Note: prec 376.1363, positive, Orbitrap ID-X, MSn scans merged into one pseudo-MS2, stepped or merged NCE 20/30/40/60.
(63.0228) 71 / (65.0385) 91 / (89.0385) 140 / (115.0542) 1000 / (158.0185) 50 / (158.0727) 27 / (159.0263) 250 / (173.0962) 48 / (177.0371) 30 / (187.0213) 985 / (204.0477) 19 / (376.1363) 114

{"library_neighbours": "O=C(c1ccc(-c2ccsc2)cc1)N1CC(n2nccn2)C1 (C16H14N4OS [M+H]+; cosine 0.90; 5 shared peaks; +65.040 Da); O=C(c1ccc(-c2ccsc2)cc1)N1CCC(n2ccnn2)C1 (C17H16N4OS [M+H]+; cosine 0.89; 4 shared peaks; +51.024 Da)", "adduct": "[M+H-H2O]+", "formula": "C23H23NO3S", "precursor_ion": "C23H22NO2S+", "fragments": "187.0213 C11H7OS+, 159.0263 C10H7S+, 115.0542 C9H7+", "smiles": "COc1ccc2c(c1)CCCC2(O)CNC(=O)c1ccc(-c2ccsc2)cc1", "name": "N-[(1-hydroxy-6-methoxy-1,2,3,4-tetrahydronaphthalen-1-yl)methyl]-4-(thiophen-3-yl)benzamide"}
